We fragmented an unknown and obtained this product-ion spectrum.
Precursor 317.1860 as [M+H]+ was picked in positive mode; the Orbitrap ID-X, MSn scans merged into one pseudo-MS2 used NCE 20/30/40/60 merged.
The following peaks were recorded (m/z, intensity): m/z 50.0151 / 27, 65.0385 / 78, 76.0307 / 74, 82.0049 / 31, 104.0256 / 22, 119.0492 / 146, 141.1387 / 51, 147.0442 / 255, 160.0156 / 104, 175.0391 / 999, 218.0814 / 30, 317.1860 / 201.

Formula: C18H24N2O3
Smiles: C1(C(C)C)CN(C)CCN1C(=O)c1coc2ccc(OC)cc12
